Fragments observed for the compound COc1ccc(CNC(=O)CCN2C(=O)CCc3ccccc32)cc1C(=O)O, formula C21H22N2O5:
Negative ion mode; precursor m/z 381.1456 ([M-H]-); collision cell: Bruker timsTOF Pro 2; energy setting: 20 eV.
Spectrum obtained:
m/e | 381.148 | 337.154 | 314.052 | 146.061
Rel. Int. | 18.3 | 100.0 | 5.9 | 55.1
label | C21H21N2O5- | - | - | C9H8NO-
